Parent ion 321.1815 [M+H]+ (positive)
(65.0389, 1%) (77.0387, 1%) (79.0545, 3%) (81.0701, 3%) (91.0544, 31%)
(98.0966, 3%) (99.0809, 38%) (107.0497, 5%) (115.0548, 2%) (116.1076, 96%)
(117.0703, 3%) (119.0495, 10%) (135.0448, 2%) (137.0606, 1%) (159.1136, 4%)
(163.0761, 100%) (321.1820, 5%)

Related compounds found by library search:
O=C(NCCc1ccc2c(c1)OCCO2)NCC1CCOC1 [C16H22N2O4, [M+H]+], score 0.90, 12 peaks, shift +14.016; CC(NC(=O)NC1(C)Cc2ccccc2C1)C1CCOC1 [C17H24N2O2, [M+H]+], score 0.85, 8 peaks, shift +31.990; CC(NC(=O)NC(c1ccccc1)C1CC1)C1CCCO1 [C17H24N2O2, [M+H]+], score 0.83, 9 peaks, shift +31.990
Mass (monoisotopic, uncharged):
320.1736
Candidate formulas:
C17H30ClFS (+0.5 ppm), C17H24N2O4 (+1.9 ppm), C15H26F2N2OS (+2.6 ppm), C20H23F3 (-3.0 ppm); 26 CHNOPSFCl formulas within 10 ppm
Neutral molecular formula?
C17H24N2O4
Interpret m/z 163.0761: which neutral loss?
C7H14N2O2
Structure, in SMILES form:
CC(NC(=O)NC(C)C1CCCO1)c1ccc2c(c1)OCCO2
Common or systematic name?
1-[1-(2,3-dihydro-1,4-benzodioxin-6-yl)ethyl]-3-[1-(oxolan-2-yl)ethyl]urea
Instrument:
Bruker timsTOF Pro 2
CE:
stepped 20/40/60 eV
CCS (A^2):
173.6
